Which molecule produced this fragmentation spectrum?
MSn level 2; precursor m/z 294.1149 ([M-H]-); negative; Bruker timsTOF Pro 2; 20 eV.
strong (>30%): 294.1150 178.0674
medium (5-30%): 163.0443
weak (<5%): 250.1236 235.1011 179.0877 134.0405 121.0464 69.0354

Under [M-H]-, neutral M equals 294.1149 + 1.0073 = 295.1222 Da.
10 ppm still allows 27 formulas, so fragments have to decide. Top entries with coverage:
C15H18FNO4 +0.6 ppm, 100%
C8H15F2N7O3 +5.9 ppm, 99%
C11H14FN7O2 +9.7 ppm, 100%
Tied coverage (C15H18FNO4 / C11H14FN7O2). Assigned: C15H18FNO4 | +0.6 ppm | RDBE 7
Formulas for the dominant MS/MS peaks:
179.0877 C11H12FO-, loss of C4H5NO3
178.0674 C10H9FNO-, loss of C5H8O3
163.0443 C9H6FNO-, loss of C6H11O3
Substructure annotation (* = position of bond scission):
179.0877 *c1ccc(F)c(COCC2CC2)c1
178.0674 *Cc1cc(C(=O)N(C)C*)ccc1F
Result: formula C15H18FNO4, SMILES CN(CC(=O)O)C(=O)c1ccc(F)c(COCC2CC2)c1
